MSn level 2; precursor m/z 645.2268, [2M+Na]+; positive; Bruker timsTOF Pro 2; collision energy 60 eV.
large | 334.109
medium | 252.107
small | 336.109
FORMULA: C15H21NO4S
